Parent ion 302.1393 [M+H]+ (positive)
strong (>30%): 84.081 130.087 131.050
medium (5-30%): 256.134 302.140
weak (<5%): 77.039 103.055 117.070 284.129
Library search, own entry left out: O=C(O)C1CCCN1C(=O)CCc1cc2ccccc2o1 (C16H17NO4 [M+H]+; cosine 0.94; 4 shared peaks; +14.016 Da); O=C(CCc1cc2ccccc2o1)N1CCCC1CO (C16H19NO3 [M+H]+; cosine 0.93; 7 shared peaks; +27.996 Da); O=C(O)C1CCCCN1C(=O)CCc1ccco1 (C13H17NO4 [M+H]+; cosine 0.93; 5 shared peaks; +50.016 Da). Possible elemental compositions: C10H16F5N5 (-1.9 ppm), C17H19NO4 (+2.0 ppm), C18H15N5 (-2.4 ppm), C11H21F2NO6 (-5.5 ppm), C8H18F3N7S (+7.9 ppm); 32 CHNOPSFCl formulas within 10 ppm. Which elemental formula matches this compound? C17H19NO4. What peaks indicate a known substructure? 84.081 = tetrahydropyridinium (piperidine type); 77.039 = phenyl. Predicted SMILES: O=C(O)C1CCCCN1C(=O)CCc1cc2ccccc2o1. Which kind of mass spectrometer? Bruker timsTOF Pro 2. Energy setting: 20/40/60 eV combined. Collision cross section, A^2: 170.2.
